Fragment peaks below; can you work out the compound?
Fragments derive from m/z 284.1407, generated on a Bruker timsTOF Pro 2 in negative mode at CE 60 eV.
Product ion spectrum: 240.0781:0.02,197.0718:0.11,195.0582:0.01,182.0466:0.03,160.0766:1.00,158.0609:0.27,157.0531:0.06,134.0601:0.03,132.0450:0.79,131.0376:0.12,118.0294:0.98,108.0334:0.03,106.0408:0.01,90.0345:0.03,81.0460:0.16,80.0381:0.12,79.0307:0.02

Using [M-H]-, the arithmetic 284.1407 + 1.0073 gives 285.1480 Da for M.
Mass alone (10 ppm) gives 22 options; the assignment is C16H19N3O2, error +0.9 ppm, RDBE 9.
Fragment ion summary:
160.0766 C10H10NO-, loss of C6H8N2O
158.0609 C10H8NO-, loss of C6H10N2O
132.0450 C8H6NO-, loss of C8H12N2O
131.0376 C8H5NO-, loss of C8H13N2O
81.0460 C4H5N2-, loss of C12H13NO2
Formula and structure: C16H19N3O2; COc1ccc(C2CCCN2C(=O)c2nc[nH]c2C)cc1
